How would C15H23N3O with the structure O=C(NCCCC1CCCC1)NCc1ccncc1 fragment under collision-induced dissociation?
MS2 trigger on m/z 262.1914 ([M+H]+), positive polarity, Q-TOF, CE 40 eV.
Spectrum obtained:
strong (>30%): 135.056 [C7H7N2O+]
medium (5-30%): 93.059 [C6H7N+] 107.061 [C6H7N2+] 80.051 [C5H6N+]
weak (<5%): 92.051 [C6H6N+]
Collision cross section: 176.8
